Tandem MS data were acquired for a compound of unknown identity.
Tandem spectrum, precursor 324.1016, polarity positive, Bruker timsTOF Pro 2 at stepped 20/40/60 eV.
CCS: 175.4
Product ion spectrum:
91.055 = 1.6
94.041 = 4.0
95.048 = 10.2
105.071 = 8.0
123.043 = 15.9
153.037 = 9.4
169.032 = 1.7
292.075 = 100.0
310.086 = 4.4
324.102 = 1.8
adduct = [M+H]+
formula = C14H17N3O4S
groups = ester, methoxy, aniline nitrogen, sulfonamide, benzene ring, pyrazole
smiles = c1cc(S(=O)(=O)Nc2cc(C(=O)OC)nn2C)cc(C)c1C
name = methyl 5-(3,4-dimethylbenzenesulfonamido)-1-methyl-1H-pyrazole-3-carboxylate
